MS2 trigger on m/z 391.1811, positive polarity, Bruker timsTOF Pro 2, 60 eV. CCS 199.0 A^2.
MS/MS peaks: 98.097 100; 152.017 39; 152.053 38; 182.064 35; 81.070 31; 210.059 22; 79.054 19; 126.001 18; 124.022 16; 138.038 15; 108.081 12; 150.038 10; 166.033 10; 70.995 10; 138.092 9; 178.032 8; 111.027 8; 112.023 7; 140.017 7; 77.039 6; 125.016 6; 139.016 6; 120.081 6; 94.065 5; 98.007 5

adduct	[M+H]+
neutral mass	390.1726
formula	C19H26N4O3S
fragments	152.053 C8H10NS+; 152.017 C7H6NOS+; 98.097 C6H12N+
smiles	CC(=O)NC1(c2noc(-c3sc(C4CCCOC4)nc3C)n2)CCCCC1
